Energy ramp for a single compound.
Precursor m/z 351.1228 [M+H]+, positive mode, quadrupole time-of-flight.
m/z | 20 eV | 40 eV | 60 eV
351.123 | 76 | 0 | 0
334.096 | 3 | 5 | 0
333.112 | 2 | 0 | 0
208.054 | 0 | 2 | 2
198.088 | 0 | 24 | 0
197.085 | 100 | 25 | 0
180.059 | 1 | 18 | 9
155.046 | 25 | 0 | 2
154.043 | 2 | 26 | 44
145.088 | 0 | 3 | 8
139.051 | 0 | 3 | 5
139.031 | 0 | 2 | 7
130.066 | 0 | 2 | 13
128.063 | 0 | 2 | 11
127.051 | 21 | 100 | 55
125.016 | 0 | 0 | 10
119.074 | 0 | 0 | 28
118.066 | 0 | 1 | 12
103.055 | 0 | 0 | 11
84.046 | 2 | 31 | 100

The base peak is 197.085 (C10H14ClN2+) when the collision energy is low and 84.046 (C4H6NO+) when it is high.
1. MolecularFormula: C16H19ClN4O3
2. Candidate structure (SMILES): O=C1CCN(CC(=O)N2CCNCC2c2cccc(Cl)c2)C(=O)N1
3. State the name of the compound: 1-{2-[2-(3-chlorophenyl)piperazin-1-yl]-2-oxoethyl}-1,3-diazinane-2,4-dione
